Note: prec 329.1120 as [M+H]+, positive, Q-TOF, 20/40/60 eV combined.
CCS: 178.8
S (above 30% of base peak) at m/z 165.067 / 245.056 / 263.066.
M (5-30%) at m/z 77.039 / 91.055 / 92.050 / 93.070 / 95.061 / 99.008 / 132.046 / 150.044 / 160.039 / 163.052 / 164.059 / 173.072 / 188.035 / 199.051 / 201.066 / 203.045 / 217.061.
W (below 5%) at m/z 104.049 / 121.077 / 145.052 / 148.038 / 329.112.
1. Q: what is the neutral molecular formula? C17H16N2O5
2. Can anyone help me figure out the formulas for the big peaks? 263.066 C12H11N2O5+, 245.056 C12H9N2O4+, 165.067 C8H9N2O2+
3. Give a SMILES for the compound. Cn1c(=O)oc2cc(NC(=O)C3C4C=CC(C4)C3C(=O)O)ccc21
